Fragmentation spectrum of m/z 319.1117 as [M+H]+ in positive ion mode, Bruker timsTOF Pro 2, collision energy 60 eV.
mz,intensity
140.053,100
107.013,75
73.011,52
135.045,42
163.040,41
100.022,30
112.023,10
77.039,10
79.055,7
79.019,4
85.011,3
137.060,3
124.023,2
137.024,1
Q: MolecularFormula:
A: C16H18N2O3S
Q: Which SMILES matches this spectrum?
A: Cc1cnc(C(C)(C)NC(=O)c2ccc3c(c2)OCCO3)s1
